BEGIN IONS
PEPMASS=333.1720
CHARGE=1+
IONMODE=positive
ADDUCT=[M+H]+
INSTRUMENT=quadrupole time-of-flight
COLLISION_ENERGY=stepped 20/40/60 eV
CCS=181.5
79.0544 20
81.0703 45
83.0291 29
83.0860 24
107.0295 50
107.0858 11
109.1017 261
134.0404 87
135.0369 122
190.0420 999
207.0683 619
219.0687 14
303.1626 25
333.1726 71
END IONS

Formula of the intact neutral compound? C17H21FN4O2
Deduced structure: CC(C)(CO)C(NC(=O)c1cnn(-c2ccc(F)cc2)n1)C1CC1
